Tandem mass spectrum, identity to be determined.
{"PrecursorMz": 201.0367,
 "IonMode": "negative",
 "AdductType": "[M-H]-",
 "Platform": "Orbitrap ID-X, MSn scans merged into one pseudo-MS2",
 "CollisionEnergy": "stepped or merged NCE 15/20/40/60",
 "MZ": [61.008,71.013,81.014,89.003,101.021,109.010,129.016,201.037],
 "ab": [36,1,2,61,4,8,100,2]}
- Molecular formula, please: C9H8F2O3
- What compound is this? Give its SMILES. CC(Oc1ccc(F)c(F)c1)C(=O)O
- Name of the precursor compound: 2-(3,4-difluorophenoxy)propanoic acid
